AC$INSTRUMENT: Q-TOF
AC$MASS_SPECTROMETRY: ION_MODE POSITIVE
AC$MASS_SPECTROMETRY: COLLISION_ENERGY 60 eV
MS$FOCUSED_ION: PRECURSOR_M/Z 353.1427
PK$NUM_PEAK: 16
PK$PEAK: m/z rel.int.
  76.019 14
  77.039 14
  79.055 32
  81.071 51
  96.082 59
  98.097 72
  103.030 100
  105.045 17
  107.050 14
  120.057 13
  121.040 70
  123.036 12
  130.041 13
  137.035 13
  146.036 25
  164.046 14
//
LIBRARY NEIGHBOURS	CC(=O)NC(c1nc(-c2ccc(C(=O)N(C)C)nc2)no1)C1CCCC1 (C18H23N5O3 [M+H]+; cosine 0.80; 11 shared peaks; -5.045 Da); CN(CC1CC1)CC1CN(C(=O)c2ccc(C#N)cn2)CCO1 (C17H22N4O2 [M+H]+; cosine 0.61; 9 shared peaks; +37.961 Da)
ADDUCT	[M+H]+
NEUTRAL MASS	352.1347
CANDIDATE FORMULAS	C19H26ClO2P (-1.3 ppm), C16H18F2N4O3 (+2.1 ppm), C13H22ClF5N2O (+3.8 ppm), C11H24F3N2O5P (-5.9 ppm), C16H21ClF4N2 (+7.1 ppm); 77 CHNOPSFCl formulas within 10 ppm
FORMULA	C16H18F2N4O3
FRAGMENTS	107.050 C7H7O+; 98.097 C6H12N+; 96.082 C6H10N+; 81.071 C6H9+; 77.039 C6H5+
GROUPS	amide; pyridine
SMILES	c1(-c2noc(C(NC(C)=O)C3CCCC3)n2)ccnc(OC(F)F)c1
NAME	N-[cyclopentyl({3-[2-(difluoromethoxy)pyridin-4-yl]-1,2,4-oxadiazol-5-yl})methyl]acetamide
